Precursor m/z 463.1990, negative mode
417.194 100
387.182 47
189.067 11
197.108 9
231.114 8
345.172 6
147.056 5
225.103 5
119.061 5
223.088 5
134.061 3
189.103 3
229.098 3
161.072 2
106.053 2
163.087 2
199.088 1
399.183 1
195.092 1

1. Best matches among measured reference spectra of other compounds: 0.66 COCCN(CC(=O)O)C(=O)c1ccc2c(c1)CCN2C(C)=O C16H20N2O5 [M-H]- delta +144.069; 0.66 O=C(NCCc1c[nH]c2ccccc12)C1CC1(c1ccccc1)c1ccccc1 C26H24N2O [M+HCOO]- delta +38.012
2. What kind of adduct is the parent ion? [M+HCOO]-
3. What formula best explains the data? C24H26N4O3
4. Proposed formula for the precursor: C25H27N4O5-
5. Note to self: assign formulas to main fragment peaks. 417.194 C24H25N4O3-; 387.182 C23H23N4O2-; 189.067 C10H9N2O2-
6. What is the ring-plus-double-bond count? 14
7. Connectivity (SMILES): CC(=O)Nc1cccc(CNC(=O)C2CCOC2c2ccnn2Cc2ccccc2)c1
8. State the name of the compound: (2S,3S)-2-(1-benzyl-1H-pyrazol-5-yl)-N-[(3-acetamidophenyl)methyl]oxolane-3-carboxamide
9. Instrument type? Bruker timsTOF Pro 2
10. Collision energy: 20/40/60 eV combined
11. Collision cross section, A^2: 222.0
